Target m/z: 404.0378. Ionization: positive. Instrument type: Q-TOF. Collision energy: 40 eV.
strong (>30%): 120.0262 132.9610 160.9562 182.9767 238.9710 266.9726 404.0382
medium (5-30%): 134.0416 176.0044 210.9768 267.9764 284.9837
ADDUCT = [M+H]+
FORMULA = C16H13Cl2F2N3O3
GROUPS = amide; benzene ring; aryl chloride
SMILES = O=C(c1ccc(Oc2cccc(Cl)c2Cl)nn1)N1CCOCC(F)(F)C1
